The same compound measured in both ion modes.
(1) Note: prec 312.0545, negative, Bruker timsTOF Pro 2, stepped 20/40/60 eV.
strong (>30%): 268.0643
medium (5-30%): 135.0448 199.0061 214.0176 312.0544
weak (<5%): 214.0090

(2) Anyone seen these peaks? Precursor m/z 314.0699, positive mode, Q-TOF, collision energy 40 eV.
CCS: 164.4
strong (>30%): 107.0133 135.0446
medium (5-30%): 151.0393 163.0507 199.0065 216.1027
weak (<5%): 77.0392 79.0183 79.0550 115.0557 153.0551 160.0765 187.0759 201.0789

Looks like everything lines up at 313.0618 from 312.0545 as [M-H]-; 313.0626 from 314.0699 as [M+H]+ neutral.
Suggest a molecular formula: C13H15NO6S. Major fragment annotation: from the [M+H]+ precursor, 199.0065 C8H7O4S+, 135.0446 C8H7O2+, 107.0133 C6H3O2+. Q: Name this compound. 1-(2,3-dihydro-1,4-benzodioxine-6-sulfonyl)pyrrolidine-3-carboxylic acid. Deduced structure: O=C(O)C1CCN(S(=O)(=O)c2ccc3c(c2)OCCO3)C1.
